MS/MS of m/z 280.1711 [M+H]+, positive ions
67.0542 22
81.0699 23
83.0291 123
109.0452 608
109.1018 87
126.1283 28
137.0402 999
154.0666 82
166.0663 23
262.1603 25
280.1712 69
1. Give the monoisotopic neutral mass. 279.1635
2. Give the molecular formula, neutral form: C16H22FNO2
3. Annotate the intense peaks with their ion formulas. 137.0402 C8H6FO+; 109.1018 C8H13+; 109.0452 C7H6F+
4. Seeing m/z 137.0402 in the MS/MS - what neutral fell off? C8H17NO
5. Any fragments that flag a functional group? 109.0452 = fluorobenzyl
6. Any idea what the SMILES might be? Cc1ccc(F)cc1C(=O)NCCC1CCOC(C)C1
7. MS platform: Bruker timsTOF Pro 2
8. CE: stepped 20/40/60 eV
9. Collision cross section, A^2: 169.1
